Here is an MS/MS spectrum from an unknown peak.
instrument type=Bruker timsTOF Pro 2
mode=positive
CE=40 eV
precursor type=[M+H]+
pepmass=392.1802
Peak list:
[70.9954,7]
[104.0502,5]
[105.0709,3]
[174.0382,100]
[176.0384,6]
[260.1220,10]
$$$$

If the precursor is [M+H]+, then M = 392.1802 - 1.0073 = 391.1729 Da.
Tolerance 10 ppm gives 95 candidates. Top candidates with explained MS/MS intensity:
C20H26FN3O2S -0.1 ppm, 100%
C21H30NO2PS -1.4 ppm, 100%
C23H25N3OS +2.8 ppm, 100%
Candidate C23H25N3OS preferred (+2.8 ppm, RDBE 13); candidates such as C20H26FN3O2S achieve the same coverage only with more heteroatom kinds.
Peak-by-peak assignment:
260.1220 C14H18N3S+, loss of C9H8O
174.0382 C10H8NS+, loss of C13H18N2O
Cleaved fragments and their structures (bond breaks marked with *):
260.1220 *N1CCN(Cc2csc(-c3ccccc3)n2)CC1
174.0382 *Cc1csc(-c2ccccc2)n1
ID: O=C(CCc1ccccc1)N1CCN(Cc2csc(-c3ccccc3)n2)CC1  FORMULA: C23H25N3OS
